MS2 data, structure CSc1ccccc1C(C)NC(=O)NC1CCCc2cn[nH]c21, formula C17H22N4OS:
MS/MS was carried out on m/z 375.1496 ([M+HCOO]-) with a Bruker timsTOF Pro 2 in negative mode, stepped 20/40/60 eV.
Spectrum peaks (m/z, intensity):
119.0612 24
136.0879 42
209.0754 4
329.1446 100
Collision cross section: 192.9
